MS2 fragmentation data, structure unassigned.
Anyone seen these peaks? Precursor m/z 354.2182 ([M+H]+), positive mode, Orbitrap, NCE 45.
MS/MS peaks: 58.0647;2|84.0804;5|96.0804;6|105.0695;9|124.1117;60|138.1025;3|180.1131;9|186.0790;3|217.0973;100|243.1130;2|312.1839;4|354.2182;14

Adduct [M+H]+ -> M = 354.2182 - 1.0073 = 353.2109 Da
Candidates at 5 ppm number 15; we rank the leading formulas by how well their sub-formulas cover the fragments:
C21H27N3O2 +1.7 ppm, 100%
C16H28ClN7 +4.1 ppm, 100%
C14H27N9S -0.3 ppm, 94%
Both C21H27N3O2 and C16H28ClN7 account for the product ions equally. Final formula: C21H27N3O2 (+1.7 ppm, RDBE 10).
Subformula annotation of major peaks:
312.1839 C19H24N2O2+, loss of C2H4N
217.0973 C12H13N2O2+, loss of C9H15N
124.1117 C8H14N+, loss of C13H14N2O2
105.0695 C8H9+, loss of C13H19N3O2
96.0804 C6H10N+, loss of C15H18N2O2
84.0804 C5H10N+, loss of C16H18N2O2
Give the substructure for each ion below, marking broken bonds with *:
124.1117 *C(*)N1CC2CCCC2C1
The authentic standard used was 6,7-dimethoxy-4-(3-{octahydrocyclopenta[c]pyrrol-2-yl}azetidin-1-yl)quinoline, C21H27N3O2, SMILES COc1cc2nccc(N3CC(N4CC5CCCC5C4)C3)c2cc1OC.
